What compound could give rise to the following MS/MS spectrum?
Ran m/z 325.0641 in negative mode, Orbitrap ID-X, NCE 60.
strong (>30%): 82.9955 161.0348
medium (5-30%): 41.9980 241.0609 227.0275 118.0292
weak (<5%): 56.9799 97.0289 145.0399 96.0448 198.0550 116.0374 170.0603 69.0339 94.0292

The [M-H]- assignment implies a neutral mass of 325.0641 + 1.0073 = 326.0714 Da.
Q: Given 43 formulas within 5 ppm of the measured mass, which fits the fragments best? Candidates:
C11H15N6O2PS -0.3 ppm, 96%
C12H14F4N2O2S +0.5 ppm, 95%
C10H11FN8O2S +1.2 ppm, 100%
C17H14N2O3S -3.5 ppm, 100%
C8H16FN6O3PS -3.8 ppm, 100%
Equal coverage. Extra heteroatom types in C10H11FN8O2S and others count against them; C17H14N2O3S stands (-3.5 ppm, RDBE 12).
Main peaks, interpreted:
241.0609 C13H9N2O3-, loss of C4H4S
227.0275 C12H7N2OS-, loss of C5H6O2
161.0348 C8H5N2O2-, loss of C9H8OS
82.9955 C4H3S-, loss of C13H10N2O3
41.9980 CNO-, loss of C16H13NO2S; cyanate
Rough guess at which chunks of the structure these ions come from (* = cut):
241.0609 *C(=O)Nc1ccccc1C(=O)NCc1ccco1
161.0348 *NC(=O)c1ccccc1NC(*)=O
82.9955 *c1cccs1
Output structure O=C(Nc1ccccc1C(=O)NCc1ccco1)c1cccs1, formula C17H14N2O3S.
